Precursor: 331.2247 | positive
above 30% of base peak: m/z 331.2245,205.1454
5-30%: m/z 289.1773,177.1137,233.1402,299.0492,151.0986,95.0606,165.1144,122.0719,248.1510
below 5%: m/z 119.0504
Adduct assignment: [M+H]+. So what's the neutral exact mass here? 330.2168. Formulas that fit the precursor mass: C9H28ClFN10 (+1.0 ppm), C17H26N6O (+1.9 ppm), C15H31N4O2P (-3.1 ppm), C22H28F2 (+4.6 ppm); 17 CHNOPSFCl formulas within 10 ppm. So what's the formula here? C17H26N6O. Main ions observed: 289.1773 C14H21N6O+; 205.1454 C11H17N4+; 177.1137 C9H13N4+; 165.1144 C8H13N4+; 151.0986 C7H11N4+; 122.0719 C6H8N3+; 95.0606 C5H7N2+. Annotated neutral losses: C3H6 (propene) to 289.1773. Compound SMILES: Cc1cc(N2CCCC(c3nc(C)no3)C2)nc(N(C)C(C)C)n1. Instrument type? Bruker timsTOF Pro 2. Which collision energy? 20/40/60 eV combined. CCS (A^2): 178.9.
